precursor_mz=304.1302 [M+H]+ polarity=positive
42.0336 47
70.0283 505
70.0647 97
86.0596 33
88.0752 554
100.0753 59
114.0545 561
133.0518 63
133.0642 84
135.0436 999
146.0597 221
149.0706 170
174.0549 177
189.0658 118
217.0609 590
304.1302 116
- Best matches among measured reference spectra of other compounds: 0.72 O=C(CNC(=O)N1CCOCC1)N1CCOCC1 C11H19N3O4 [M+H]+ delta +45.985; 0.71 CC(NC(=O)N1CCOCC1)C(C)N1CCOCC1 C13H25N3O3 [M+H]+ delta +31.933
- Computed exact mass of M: 303.1219
- State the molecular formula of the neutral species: C15H17N3O4
- Can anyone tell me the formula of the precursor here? C15H18N3O4+
- Exercise: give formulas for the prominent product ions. 217.0609 C11H9N2O3+, 114.0545 C5H8NO2+, 88.0752 C4H10NO+
- Do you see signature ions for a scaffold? 100.0753 = methylene-morpholinium
- Detected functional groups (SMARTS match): amide; methoxy; benzene ring; morpholine
- Which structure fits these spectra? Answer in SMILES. COc1ccc(-c2nnc(CC(=O)N3CCOCC3)o2)cc1
- Proper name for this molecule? 2-[5-(4-METHOXYPHENYL)-1,3,4-OXADIAZOL-2-YL]-1-(MORPHOLIN-4-YL)ETHAN-1-ONE
- Instrument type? Orbitrap ID-X
- CE: NCE 45%
